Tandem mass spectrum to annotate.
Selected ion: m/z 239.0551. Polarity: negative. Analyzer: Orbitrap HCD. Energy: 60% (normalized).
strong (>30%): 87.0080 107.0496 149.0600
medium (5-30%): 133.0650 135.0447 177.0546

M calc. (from [M-H]-): 239.0551 + 1.0073 = 240.0624 Da
8 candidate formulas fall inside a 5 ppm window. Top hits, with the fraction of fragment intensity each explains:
C6H13ClN4O4 -0.7 ppm, 43%
C12H13FO2S +1.4 ppm, 75%
C9H14F2O3S -3.3 ppm, 62%
C11H12O6 -4.2 ppm, 100%
m/z 87.0080 cannot arise from C12H13FO2S, but from C11H12O6 it is readily C3H3O3-.
Fragments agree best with C11H12O6, which has 6 rings plus double bonds and a -4.2 ppm error.
Going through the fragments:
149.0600 C9H9O2-, loss of C2H2O4
135.0447 C8H7O2-, loss of C3H4O4
133.0650 C9H9O-, loss of C2H2O5
107.0496 C7H7O-, loss of C4H4O5
87.0080 C3H3O3-, loss of C8H8O3
The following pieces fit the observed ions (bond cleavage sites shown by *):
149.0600 *CC(*)(O)Cc1ccc(O)cc1
135.0447 *C(*)(O)Cc1ccc(O)cc1
107.0496 *Cc1ccc(O)cc1
The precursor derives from Eucomic acid (C11H12O6), SMILES O=C(O)CC(O)(Cc1ccc(O)cc1)C(=O)O.
Likely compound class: Phenylpropanoids and polyketides > Phenylpropanoic acids
